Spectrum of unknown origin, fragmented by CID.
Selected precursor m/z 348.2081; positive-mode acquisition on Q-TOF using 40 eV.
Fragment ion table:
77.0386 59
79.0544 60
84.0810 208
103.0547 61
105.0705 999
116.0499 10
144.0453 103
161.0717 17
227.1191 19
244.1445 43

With [M+H]+ as the ion type, we get M = 348.2081 - 1.0073 = 347.2008.
Q: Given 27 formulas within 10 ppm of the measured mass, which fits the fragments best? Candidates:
C19H26FN3O2 -0.2 ppm, 100%
C22H25N3O +3.1 ppm, 100%
C19H29N3OS -6.7 ppm, 100%
Coverage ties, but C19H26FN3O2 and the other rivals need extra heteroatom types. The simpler C22H25N3O is right (+3.1 ppm; RDBE 12).
Going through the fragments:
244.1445 C14H18N3O+, loss of C8H8
144.0453 C9H6NO+, loss of C13H20N2
105.0705 C8H9+, loss of C14H17N3O
103.0547 C8H7+, loss of C14H19N3O
84.0810 C5H10N+, loss of C17H16N2O; tetrahydropyridinium (piperidine type)
79.0544 C6H7+, loss of C16H19N3O
77.0386 C6H5+, loss of C16H21N3O; phenyl
The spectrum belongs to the C22H25N3O compound N(C(=O)c1cccc(CC#N)c1)C1CCN(C(C)c2ccccc2)CC1.
Isomeric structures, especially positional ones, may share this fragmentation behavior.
